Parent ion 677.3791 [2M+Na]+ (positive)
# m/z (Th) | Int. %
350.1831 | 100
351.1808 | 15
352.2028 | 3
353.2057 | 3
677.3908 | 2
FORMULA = C19H25N3O2
FRAGMENTS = 350.1831 C19H25N3NaO2+
RDBE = 9
INSTRUMENT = Bruker timsTOF Pro 2
COLLISION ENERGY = 20 eV
CCS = 247.6
